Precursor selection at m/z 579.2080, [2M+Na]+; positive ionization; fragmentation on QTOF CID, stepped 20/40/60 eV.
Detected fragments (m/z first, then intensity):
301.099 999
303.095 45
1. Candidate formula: C14H18N2O2S
